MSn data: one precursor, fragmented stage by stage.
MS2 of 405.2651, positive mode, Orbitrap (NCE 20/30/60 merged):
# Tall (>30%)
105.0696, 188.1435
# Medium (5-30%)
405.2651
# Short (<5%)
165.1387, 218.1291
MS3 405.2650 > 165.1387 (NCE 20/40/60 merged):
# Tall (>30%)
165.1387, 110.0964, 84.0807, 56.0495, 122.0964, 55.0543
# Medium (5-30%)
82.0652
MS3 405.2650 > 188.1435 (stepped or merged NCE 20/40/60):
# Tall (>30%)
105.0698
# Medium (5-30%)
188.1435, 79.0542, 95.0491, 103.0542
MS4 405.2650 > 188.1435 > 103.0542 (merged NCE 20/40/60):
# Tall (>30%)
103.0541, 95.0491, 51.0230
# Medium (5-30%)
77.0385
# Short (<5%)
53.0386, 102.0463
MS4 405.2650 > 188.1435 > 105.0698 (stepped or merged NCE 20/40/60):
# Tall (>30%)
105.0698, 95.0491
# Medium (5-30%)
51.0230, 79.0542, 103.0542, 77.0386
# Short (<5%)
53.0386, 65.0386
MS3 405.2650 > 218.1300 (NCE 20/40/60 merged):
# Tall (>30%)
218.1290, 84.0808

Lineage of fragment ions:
C25H33N4O+ -(C15H16N2O)-> C10H17N2+
C25H33N4O+ -(C12H15N3O)-> C13H18N+ -(C5H11N)-> C8H7+
C25H33N4O+ -(C12H15N3O)-> C13H18N+ -(C5H9N)-> C8H9+
C25H33N4O+ -(C13H17N)-> C12H16N3O+
Note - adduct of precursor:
[M+H]+
Molecular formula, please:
C25H32N4O
Which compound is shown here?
TBPB
Structure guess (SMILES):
Cc1ccccc1CN1CCC(N2CCC(n3c(=O)[nH]c4ccccc43)CC2)CC1
